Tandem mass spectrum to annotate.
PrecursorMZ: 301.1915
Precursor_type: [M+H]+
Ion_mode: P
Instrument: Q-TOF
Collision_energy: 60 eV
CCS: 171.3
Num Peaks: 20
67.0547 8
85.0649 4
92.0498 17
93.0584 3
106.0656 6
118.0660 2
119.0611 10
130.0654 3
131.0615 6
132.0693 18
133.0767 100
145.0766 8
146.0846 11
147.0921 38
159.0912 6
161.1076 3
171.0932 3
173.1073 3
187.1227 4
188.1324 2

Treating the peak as [M+H]+ leaves a neutral of 301.1915 - 1.0073 = 300.1842 Da.
Against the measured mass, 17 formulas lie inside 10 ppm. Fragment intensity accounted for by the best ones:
C11H24N8S -0.8 ppm, 86%
C18H24N2O2 +1.5 ppm, 100%
C11H21FN8O +6.6 ppm, 90%
Given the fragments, C18H24N2O2 is the most plausible formula (+1.5 ppm; RDBE 8).
Explaining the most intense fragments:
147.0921 C9H11N2+, loss of C9H14O2
146.0846 C9H10N2+, loss of C9H15O2
145.0766 C9H9N2+, loss of C9H16O2
133.0767 C8H9N2+, loss of C10H16O2
132.0693 C8H8N2+, loss of C10H17O2
131.0615 C8H7N2+, loss of C10H18O2
119.0611 C7H7N2+, loss of C11H18O2
92.0498 C6H6N+, loss of C12H19NO2
67.0547 C5H7+, loss of C13H18N2O2
Observed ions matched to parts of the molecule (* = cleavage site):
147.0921 *CN1CCN(*)c2ccccc21
146.0846 *CN1CCN(*)c2ccccc21
145.0766 *CN1CCN(*)c2ccccc21
133.0767 *N1CCN(*)c2ccccc21
In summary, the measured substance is O=C(C1CCOCC1)N1CCN(CC2CC2)c2ccccc21, of composition C18H24N2O2.
